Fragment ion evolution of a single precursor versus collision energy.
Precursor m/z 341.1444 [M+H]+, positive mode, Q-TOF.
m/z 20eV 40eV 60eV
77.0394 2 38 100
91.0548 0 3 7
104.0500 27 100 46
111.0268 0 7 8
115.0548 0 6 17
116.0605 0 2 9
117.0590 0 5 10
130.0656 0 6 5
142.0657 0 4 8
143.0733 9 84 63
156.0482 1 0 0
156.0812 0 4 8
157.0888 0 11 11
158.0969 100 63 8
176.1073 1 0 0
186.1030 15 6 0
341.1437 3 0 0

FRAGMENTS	186.1030 C11H12N3+, 77.0394 C6H5+
FORMULA	C18H20N4OS
SMILES	c1cccc(-n2cc(C(C)(C)NC(=O)C(C)c3cccs3)nn2)c1
